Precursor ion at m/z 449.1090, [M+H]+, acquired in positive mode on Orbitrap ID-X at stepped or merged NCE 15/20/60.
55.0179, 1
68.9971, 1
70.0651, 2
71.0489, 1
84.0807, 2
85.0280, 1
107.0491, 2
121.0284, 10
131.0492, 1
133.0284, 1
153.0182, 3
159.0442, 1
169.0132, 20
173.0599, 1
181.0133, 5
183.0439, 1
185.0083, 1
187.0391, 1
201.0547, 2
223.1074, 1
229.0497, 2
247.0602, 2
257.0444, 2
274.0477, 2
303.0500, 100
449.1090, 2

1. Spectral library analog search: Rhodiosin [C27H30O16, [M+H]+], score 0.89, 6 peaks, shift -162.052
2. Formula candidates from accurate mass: C19H25FO7S2 (-1.9 ppm), C14H24Cl2F2N6O2S (-2.1 ppm), C21H20O11 (+2.6 ppm), C19H21F4N2O2PS (+4.4 ppm); 169 CHNOPSFCl formulas within 5 ppm
3. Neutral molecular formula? C21H20O11
4. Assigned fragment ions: 303.0500 C15H11O7+, 181.0133 C8H5O5+
5. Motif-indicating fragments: 153.0182 = flavonoid A-ring RDA ion (1,3A+)
6. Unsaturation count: 12
7. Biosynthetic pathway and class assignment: Shikimates and Phenylpropanoids / Flavonoids
8. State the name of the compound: Rhodionin
9. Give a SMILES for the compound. CC1OC(Oc2cc(O)c3c(=O)c(O)c(-c4ccc(O)cc4)oc3c2O)C(O)C(O)C1O
10. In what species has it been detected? Rhodiola rosea, Rhodiola crenulata, Rhodiola sachalinensis
